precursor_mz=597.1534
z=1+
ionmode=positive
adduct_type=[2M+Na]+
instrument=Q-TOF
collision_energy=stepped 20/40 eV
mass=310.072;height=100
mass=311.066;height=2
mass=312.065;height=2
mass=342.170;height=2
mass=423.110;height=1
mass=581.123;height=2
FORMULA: C12H17NO5S
PRECURSOR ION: C24H34N2NaO10S2+
